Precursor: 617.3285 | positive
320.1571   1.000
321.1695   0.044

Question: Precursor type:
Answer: [2M+Na]+
Question: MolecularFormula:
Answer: C14H23N3O4
Question: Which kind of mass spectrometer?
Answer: Bruker timsTOF Pro 2
Question: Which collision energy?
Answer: 40 eV
Question: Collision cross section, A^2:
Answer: 231.6
